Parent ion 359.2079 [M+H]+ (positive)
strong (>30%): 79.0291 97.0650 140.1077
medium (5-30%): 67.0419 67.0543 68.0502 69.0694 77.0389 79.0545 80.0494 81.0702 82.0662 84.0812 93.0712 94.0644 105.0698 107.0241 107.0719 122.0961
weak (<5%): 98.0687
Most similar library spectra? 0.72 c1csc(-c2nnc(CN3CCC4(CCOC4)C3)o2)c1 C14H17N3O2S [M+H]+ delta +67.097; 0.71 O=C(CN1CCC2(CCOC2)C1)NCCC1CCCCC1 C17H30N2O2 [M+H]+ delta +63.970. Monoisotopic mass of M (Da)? 358.2005. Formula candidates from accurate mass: C19H26N4O3 (+0.4 ppm), C15H31FO8 (+0.9 ppm), C12H32ClN6O2P (-1.9 ppm), C14H29F3N4OS (-2.2 ppm); 44 CHNOPSFCl formulas within 10 ppm. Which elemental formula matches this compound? C19H26N4O3. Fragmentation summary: 140.1077 C8H14NO+; 107.0241 C5H3N2O+; 97.0650 C6H9O+; 79.0545 C6H7+; 79.0291 C4H3N2+; 77.0389 C6H5+; 69.0694 C5H9+; 68.0502 C4H6N+. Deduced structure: CC1(C)CN(C(=O)C2CC2(C)C)CC2(CN(C(=O)c3cnccn3)C2)O1. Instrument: Bruker timsTOF Pro 2. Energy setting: 60 eV. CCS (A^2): 185.9.
